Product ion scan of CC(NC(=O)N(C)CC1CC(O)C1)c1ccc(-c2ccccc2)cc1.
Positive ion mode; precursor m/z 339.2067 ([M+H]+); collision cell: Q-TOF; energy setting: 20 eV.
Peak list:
181.102 -> I=100 (C14H13+)
116.107 -> I=73 (C6H14NO+)
339.207 -> I=23 (C21H27N2O2+)
159.113 -> I=12 (C7H15N2O2+)
141.103 -> I=11 (C7H13N2O+)
98.097 -> I=10 (C6H12N+)
142.087 -> I=6 (C7H12NO2+)
185.129 -> I=3 (C9H17N2O2+)
CCS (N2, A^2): 187.8
